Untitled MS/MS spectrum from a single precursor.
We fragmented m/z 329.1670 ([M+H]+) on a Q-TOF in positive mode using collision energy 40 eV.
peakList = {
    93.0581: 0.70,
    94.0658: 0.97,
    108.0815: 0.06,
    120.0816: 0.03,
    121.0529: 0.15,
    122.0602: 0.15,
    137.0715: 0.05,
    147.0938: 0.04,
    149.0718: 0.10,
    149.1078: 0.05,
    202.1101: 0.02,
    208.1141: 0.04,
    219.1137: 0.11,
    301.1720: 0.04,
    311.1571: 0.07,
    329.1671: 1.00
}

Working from [M+H]+: M = 329.1670 - 1.0073 = 328.1597 Da.
Mass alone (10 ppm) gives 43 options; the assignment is C19H21FN2O2, error +3.1 ppm, RDBE 10.
Fragment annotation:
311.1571 C19H20FN2O+, loss of water (H2O)
301.1720 C18H22FN2O+, loss of carbon monoxide (CO)
219.1137 C12H15N2O2+, loss of C7H7F
208.1141 C12H15FNO+, loss of C7H7NO
149.1078 C9H13N2+, loss of C10H9FO2
122.0602 C7H8NO+, loss of C12H14FNO
Cleaved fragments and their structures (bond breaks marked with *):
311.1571 *C1(Cc2cccc(F)c2)CCN(C(=O)c2ccnc(C)c2)CC1
219.1137 *C1(O)CCN(C(=O)c2ccnc(C)c2)CC1
208.1141 *N1CCC(O)(Cc2cccc(F)c2)CC1
122.0602 *C(=O)c1ccnc(C)c1
Record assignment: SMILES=Cc1cc(C(=O)N2CCC(O)(Cc3cccc(F)c3)CC2)ccn1; formula=C19H21FN2O2
